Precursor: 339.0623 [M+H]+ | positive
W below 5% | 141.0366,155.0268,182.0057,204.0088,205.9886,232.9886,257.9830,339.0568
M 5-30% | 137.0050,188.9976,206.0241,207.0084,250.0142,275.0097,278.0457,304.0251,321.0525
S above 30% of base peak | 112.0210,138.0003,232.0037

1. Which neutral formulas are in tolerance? C12H13F3N2O4S (+0.6 ppm), C14H17ClF2O3S (-1.4 ppm), C23H8F2O (+2.1 ppm); 61 CHNOPSFCl formulas within 5 ppm
2. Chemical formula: C12H13F3N2O4S
3. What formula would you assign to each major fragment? 278.0457 C11H11F3NO2S+; 275.0097 C10H6F3N2O2S+; 250.0142 C9H7F3NO2S+; 232.0037 C9H5F3NOS+; 207.0084 C8H6F3OS+; 206.0241 C8H7F3NS+; 138.0003 C6H4NOS+; 137.0050 C7H5OS+
4. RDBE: 6
5. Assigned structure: CCOC(=O)C1C(c2cccs2)NC(=O)NC1(O)C(F)(F)F
6. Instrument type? Orbitrap ID-X
7. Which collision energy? NCE 30%
